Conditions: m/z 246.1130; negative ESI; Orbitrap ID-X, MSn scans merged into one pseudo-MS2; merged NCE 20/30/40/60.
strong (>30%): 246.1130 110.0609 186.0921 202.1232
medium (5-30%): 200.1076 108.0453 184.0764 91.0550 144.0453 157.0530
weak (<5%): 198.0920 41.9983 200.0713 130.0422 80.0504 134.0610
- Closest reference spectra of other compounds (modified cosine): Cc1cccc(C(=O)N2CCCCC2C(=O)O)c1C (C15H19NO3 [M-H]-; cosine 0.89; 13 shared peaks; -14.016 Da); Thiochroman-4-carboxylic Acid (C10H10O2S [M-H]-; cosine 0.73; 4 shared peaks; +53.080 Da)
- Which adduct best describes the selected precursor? [M-H]-
- What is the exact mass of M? 247.1208
- From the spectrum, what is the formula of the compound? C14H17NO3
- Detected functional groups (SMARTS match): carboxylic acid; amide; benzene ring; piperidine
- Proposed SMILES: Cc1ccccc1C(=O)N1CCCCC1C(=O)O
- Any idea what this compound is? 1-(2-METHYLBENZOYL)PIPERIDINE-2-CARBOXYLIC ACID
